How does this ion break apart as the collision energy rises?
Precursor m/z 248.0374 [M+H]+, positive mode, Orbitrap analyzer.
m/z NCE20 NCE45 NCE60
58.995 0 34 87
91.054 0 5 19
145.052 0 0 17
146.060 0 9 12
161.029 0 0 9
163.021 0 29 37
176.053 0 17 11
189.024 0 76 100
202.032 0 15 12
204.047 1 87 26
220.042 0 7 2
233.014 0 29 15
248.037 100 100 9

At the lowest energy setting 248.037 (C12H10NO3S+) is the base peak; at the highest, 189.024 (C10H7NOS+) is.
{"fragments": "233.014 C11H7NO3S+; 204.047 C11H10NOS+; 202.032 C11H8NOS+; 189.024 C10H7NOS+; 176.053 C10H10NS+; 91.054 C7H7+", "formula": "C12H9NO3S", "smiles": "O=C(O)c1cnc(-c2ccc3c(c2)CCO3)s1"}
